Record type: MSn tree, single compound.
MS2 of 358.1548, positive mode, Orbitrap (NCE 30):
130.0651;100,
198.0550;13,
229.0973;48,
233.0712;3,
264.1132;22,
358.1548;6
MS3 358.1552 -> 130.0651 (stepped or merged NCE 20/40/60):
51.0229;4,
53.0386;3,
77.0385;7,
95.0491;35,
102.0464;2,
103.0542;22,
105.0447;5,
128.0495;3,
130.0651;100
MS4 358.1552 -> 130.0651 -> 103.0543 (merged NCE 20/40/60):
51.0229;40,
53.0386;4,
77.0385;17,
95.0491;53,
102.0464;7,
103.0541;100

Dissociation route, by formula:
C22H20N3O2+ -(C13H12N2O2)-> C9H8N+ -(CHN)-> C8H7+
Precursor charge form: [M+H]+
Elemental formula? C22H19N3O2
Predicted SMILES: CN(Cc1cc2ccccc2[nH]1)C(=O)c1cnccc1Oc1ccccc1
